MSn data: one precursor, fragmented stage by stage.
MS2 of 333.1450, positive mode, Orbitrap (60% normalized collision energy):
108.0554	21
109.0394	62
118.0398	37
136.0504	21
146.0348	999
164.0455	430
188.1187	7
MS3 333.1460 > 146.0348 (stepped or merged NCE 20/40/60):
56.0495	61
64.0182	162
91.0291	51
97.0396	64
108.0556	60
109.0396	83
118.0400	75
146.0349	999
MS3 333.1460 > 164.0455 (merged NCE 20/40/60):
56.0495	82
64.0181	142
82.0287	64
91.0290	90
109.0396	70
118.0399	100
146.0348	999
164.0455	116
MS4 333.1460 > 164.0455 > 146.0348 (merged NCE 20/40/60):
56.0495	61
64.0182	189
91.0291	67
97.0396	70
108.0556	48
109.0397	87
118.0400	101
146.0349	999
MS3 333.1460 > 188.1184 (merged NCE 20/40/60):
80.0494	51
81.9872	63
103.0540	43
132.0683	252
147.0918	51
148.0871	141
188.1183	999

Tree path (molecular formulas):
C18H17N6O+ -(C11H13N3)-> C7H4N3O+
C18H17N6O+ -(C7H3N3O)-> C11H14N3+
{"adduct": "[M+H]+", "formula": "C18H16N6O", "smiles": "Cc1cc(C)n(-c2cccc(NC(=O)c3cnn4cccnc34)c2)n1"}
